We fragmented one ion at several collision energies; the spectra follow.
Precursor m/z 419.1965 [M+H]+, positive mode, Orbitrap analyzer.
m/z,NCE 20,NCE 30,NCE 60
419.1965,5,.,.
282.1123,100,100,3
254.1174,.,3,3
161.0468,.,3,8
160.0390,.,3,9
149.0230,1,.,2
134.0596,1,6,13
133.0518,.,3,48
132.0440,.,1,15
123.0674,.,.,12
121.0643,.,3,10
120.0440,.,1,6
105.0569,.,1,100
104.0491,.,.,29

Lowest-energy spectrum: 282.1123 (C17H16NO3+) on top. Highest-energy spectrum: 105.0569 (C7H7N+) on top.
Q: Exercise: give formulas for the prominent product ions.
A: 282.1123 C17H16NO3+; 134.0596 C8H8NO+; 133.0518 C8H7NO+; 132.0440 C8H6NO+; 123.0674 C7H9NO+; 121.0643 C8H9O+; 105.0569 C7H7N+; 104.0491 C7H6N+
Q: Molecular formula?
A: C25H26N2O4
Q: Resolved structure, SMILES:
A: CCOc1ccccc1NC(=O)c1cccc(NC(=O)COc2c(C)cccc2C)c1
Q: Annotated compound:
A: 3-{[(2,6-dimethylphenoxy)acetyl]amino}-N-(2-ethoxyphenyl)benzamide
